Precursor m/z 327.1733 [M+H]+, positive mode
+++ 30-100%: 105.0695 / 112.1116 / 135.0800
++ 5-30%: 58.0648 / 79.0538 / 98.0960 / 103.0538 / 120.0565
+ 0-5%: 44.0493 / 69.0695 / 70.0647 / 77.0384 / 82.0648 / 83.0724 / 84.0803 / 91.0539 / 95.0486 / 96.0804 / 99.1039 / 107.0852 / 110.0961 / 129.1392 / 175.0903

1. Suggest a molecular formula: C16H26N2O3S
2. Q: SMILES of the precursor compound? COc1ccc(CCS(=O)(=O)NCC2CCN(C)CC2)cc1
3. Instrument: Orbitrap ID-X
4. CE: NCE 60
